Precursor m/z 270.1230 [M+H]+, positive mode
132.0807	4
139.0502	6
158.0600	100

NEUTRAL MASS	269.1164
FORMULA	C15H15N3O2
SMILES	Cc1ccc2[nH]c(C(=O)NCc3cc(C)on3)cc2c1
INSTRUMENT	Orbitrap ID-X
COLLISION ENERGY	NCE 20
